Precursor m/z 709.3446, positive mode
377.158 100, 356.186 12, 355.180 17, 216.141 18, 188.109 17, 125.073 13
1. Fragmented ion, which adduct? [2M+H]+
2. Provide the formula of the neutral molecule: C19H22N4O3
3. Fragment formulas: 125.073 C6H9N2O+
4. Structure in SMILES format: COc1ncccc1NC(=O)NC(CN1CCCC1=O)c1ccccc1
5. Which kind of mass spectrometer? Bruker timsTOF Pro 2
6. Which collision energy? 20/40/60 eV combined
7. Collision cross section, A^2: 252.0
